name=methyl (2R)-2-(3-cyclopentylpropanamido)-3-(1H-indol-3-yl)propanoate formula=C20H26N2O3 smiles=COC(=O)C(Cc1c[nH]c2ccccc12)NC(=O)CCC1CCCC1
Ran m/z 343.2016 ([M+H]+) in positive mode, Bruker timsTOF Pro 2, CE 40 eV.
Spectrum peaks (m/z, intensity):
+++ >30%: 159.0927 [C10H11N2+] 160.0767 [C10H10NO+] 202.0871 [C12H12NO2+]. ++ 5-30%: 79.0547 [C6H7+] 107.0865 [C8H11+] 130.0662 [C9H8N+] 132.0818 [C9H10N+] 170.0611 [C11H8NO+].
